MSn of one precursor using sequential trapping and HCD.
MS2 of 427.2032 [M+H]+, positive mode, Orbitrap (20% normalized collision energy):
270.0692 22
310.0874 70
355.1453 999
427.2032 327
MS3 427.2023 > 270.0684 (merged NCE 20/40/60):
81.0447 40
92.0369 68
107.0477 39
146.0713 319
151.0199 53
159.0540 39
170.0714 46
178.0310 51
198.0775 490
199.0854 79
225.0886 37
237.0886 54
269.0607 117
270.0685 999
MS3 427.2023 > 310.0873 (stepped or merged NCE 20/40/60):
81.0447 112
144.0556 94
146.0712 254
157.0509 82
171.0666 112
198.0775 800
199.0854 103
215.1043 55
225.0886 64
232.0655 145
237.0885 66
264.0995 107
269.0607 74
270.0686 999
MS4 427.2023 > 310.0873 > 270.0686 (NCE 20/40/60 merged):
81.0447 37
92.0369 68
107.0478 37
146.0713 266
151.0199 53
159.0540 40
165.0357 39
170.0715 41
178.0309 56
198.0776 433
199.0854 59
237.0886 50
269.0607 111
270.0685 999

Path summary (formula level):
C20H27N8OS+ -(C6H15NO)-> C14H12N7S+ -(C2H2N)-> C12H10N6S+
Q: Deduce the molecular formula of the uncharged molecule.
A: C20H26N8OS
Q: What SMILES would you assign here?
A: CCN(Cc1cc(Nc2nc(C)cn3c(-c4cn[nH]c4)cnc23)sn1)C(C)(C)CO
